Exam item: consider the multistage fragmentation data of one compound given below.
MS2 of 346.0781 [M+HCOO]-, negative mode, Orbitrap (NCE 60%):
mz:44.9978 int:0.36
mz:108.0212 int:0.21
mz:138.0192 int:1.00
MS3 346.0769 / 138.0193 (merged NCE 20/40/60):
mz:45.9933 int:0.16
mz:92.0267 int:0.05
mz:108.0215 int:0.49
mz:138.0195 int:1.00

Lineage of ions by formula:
C13H16NO10-, minus C7H12O7 gives C6H4NO3-
{"formula": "C12H15NO8", "smiles": "O=[N+]([O-])c1ccc(OC2OC(CO)C(O)C(O)C2O)cc1", "name": "p-Nitrophenyl-alpha-galactopyranoside"}
